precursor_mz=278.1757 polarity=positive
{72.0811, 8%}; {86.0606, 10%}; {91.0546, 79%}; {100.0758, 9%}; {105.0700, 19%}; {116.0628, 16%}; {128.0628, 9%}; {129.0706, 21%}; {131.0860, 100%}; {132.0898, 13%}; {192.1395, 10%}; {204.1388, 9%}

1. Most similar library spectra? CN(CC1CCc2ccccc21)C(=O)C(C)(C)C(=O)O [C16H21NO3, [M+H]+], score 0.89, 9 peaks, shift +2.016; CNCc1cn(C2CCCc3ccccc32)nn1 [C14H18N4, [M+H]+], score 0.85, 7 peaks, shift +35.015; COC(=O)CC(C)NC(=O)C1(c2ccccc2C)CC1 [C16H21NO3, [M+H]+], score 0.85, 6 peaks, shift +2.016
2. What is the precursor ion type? [M+H]+
3. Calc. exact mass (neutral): 277.1678
4. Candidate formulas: C16H23NO3 (+2.3 ppm), C10H24N5O2P (+6.0 ppm), C14H20FN5 (-6.7 ppm), C13H27NO3S (-9.9 ppm); 9 CHNOPSFCl formulas within 10 ppm
5. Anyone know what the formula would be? C16H23NO3
6. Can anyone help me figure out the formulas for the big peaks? 204.1388 C13H18NO+; 192.1395 C12H18NO+; 131.0860 C10H11+; 129.0706 C10H9+; 116.0628 C9H8+; 105.0700 C8H9+; 91.0546 C7H7+; 86.0606 C4H8NO+
7. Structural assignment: CCOCC(=O)N1CCOC(CCc2ccccc2)C1
8. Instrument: Bruker timsTOF Pro 2
9. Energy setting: 40 eV
10. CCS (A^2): 160.9
